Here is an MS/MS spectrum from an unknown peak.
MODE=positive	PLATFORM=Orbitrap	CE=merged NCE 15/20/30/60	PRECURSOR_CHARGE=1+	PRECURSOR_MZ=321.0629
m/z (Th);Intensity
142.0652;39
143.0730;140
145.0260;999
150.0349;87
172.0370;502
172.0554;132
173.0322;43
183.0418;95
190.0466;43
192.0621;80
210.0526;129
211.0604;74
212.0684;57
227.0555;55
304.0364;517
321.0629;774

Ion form [M+H]+; neutral M computed as 321.0629 - 1.0073 = 320.0556.
Mass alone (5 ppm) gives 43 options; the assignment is C11H11F3N4O2S, error +0.4 ppm, RDBE 7.
Fragment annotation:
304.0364 C11H9F3N3O2S+, loss of ammonia (H3N)
145.0260 C7H4F3+, loss of C4H8N4O2S
Substructures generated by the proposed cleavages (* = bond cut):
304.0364 *S(=O)(=O)CCc1cn(-c2ccccc2C(F)(F)F)nn1
145.0260 *c1ccccc1C(F)(F)F
This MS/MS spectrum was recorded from NS(=O)(=O)CCc1cn(-c2ccccc2C(F)(F)F)nn1, which has the formula C11H11F3N4O2S.
